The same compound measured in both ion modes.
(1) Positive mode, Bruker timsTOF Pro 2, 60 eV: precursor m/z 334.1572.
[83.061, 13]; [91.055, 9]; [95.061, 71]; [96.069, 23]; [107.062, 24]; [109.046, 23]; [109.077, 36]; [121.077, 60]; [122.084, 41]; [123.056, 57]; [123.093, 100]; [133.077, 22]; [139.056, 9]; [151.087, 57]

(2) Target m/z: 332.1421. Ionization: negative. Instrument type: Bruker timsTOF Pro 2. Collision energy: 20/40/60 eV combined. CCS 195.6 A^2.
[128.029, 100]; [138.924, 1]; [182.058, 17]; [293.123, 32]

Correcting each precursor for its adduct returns 333.1499 from 334.1572 as [M+H]+, 333.1494 from 332.1421 as [M-H]-.
Molecular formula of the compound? C17H20FN3O3
Identify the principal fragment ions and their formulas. from the [M+H]+ precursor, 139.056 C8H8FO+; 122.084 C7H10N2+; 109.046 C7H6F+; 96.069 C5H8N2+; 83.061 C4H7N2+
What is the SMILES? Cc1ccc(F)c(OCC(=O)NC2(c3nc(C)c[nH]3)CCOC2)c1
